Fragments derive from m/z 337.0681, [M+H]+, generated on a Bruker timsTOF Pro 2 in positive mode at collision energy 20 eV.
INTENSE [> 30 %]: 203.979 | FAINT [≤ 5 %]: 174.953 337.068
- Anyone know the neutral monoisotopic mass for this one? 336.0602
- Neutral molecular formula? C15H16N2O3S2
- Structural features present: amide, sulfonamide, benzene ring, thiophene
- Enter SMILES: N(C)S(=O)(=O)c1csc(C(=O)NC2(c3ccccc3)CC2)c1
